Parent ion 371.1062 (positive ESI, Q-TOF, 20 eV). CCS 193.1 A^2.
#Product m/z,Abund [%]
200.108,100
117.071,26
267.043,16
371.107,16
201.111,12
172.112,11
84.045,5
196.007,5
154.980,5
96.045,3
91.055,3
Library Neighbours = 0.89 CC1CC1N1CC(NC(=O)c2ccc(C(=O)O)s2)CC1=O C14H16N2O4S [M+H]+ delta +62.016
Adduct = [M+H]+
Formula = C19H18N2O4S
Groups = carboxylic acid; amide; lactam; benzene ring; thiophene
Smiles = O=C(O)c1ccc(C(=O)NC2CC(=O)N(C3CC3c3ccccc3)C2)s1
